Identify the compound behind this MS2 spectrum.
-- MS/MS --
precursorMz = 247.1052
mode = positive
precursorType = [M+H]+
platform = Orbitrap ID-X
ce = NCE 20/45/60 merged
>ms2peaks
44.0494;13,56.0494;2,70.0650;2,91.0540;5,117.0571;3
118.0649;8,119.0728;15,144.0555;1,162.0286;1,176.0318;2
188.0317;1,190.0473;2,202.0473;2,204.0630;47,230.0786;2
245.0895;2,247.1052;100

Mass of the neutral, [M+H]+ basis: 247.1052 - 1.0073 = 246.0979 Da
Taking C11H13F3N2O from the 6 candidates at 5 ppm (-0.3 ppm error, RDBE 5).
Explained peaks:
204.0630 C9H9F3NO+, loss of C2H5N
119.0728 C8H9N+, loss of C3H5F3NO
118.0649 C8H8N+, loss of C3H6F3NO
117.0571 C8H7N+, loss of C3H7F3NO
44.0494 C2H6N+, loss of C9H8F3NO
Correct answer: FC(F)(F)Oc1ccc(N2CCNCC2)cc1 with formula C11H13F3N2O
Alternative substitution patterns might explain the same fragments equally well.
